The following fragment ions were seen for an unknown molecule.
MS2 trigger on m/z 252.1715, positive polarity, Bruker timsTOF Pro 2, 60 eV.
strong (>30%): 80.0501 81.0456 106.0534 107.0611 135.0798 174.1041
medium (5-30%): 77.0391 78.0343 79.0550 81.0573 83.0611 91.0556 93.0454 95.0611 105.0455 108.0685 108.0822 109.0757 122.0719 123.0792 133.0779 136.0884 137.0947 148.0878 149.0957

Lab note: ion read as [M+H]+, so M = 252.1715 - 1.0073 = 251.1642 Da.
Formula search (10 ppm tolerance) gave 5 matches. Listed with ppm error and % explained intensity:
C10H22FN3O3 -1.2 ppm, 6%
C11H26NO3P -3.2 ppm, 18%
C13H21N3O2 +3.4 ppm, 95%
For C13H21N3O2, m/z 109.0757 corresponds to C6H9N2+; C11H26NO3P offers no such fragment.
Taking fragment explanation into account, C13H21N3O2 ranks highest (+3.4 ppm; RDBE 5).
Consistent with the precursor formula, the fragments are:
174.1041 C10H12N3+, loss of C3H10O2
122.0719 C6H8N3+, loss of C7H14O2
107.0611 C6H7N2+, loss of C7H15NO2
106.0534 C6H6N2+, loss of C7H16NO2
95.0611 C5H7N2+, loss of C8H15NO2
93.0454 C5H5N2+, loss of C8H17NO2
80.0501 C5H6N+, loss of C8H16N2O2
For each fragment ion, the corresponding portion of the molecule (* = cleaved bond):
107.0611 *Cc1nc(*)cc(C)n1
106.0534 *Cc1nc(*)cc(C)n1
95.0611 *c1cc(C)nc(*)n1
93.0454 *c1cc(C)nc(*)n1
Compound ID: 2-(methoxymethyl)-6-methyl-N-[2-(oxolan-3-yl)ethyl]pyrimidin-4-amine; molecular formula C13H21N3O2; SMILES COCc1nc(C)cc(NCCC2CCOC2)n1
